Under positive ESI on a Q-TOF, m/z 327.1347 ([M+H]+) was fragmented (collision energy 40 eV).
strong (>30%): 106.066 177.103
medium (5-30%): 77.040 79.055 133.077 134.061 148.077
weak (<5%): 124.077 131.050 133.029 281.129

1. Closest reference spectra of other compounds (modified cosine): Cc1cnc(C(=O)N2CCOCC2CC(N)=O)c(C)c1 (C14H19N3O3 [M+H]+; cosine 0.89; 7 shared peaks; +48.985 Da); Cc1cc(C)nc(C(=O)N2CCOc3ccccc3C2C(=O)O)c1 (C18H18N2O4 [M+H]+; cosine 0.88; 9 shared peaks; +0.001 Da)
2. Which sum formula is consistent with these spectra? C18H18N2O4
3. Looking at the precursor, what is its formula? C18H19N2O4+
4. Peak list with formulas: 177.103 C10H13N2O+, 148.077 C9H10NO+, 134.061 C8H8NO+, 133.077 C8H9N2+, 106.066 C7H8N+, 79.055 C6H7+, 77.040 C6H5+
5. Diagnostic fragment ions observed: 77.040 = phenyl
6. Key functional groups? carboxylic acid; amide; benzene ring; pyridine
7. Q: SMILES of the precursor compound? Cc1cnc(C(=O)N2CCOc3ccccc3C2C(=O)O)cc1C
